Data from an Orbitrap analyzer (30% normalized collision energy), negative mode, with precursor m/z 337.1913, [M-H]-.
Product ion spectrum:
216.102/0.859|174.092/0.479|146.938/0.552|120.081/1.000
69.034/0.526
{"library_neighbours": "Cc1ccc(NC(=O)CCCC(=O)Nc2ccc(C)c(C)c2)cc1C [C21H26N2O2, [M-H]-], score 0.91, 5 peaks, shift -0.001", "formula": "C21H26N2O2", "smiles": "Cc1cccc(NC(=O)CCCC(=O)Nc2cccc(C)c2C)c1C"}
